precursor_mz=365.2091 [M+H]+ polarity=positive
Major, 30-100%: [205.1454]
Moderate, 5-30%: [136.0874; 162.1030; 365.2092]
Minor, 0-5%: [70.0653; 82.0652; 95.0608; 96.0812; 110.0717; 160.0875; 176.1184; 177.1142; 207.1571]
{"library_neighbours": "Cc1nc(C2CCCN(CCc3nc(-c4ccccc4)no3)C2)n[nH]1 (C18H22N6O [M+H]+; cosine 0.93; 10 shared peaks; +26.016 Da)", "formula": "C20H24N6O", "precursor_ion": "C20H25N6O+", "name": "3-(5-cyclopropyl-1H-1,2,4-triazol-3-yl)-1-[2-(3-phenyl-1,2,4-oxadiazol-5-yl)ethyl]piperidine", "smiles": "c1ccc(-c2noc(CCN3CCCC(c4n[nH]c(C5CC5)n4)C3)n2)cc1", "instrument": "Bruker timsTOF Pro 2", "collision_energy": "stepped 20/40/60 eV", "ccs": "183.3"}
